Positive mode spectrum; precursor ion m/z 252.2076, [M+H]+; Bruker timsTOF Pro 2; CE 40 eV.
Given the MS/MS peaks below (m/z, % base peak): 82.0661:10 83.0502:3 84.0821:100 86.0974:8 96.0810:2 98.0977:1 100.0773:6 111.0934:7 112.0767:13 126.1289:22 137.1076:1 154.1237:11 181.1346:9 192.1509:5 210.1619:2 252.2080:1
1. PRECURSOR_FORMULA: C14H26N3O+
2. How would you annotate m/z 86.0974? C5H12N+
3. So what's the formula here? C14H25N3O
4. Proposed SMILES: C1CCN(C(C)C)CC1C(=O)NC(CC)CC#N
